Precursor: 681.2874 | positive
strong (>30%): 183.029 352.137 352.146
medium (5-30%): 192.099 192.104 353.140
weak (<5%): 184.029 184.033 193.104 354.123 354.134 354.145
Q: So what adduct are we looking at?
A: [2M+Na]+
Q: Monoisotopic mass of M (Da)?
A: 329.1488
Q: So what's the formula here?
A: C16H19N5O3
Q: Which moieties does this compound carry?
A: methoxy, urea, pyridine, furan
Q: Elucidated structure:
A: COCCN(Cc1ccc(C)o1)C(=O)Nc1nnc2ccccn12
Q: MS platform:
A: Bruker timsTOF Pro 2
Q: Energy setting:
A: 20/40/60 eV combined
Q: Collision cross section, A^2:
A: 265.1
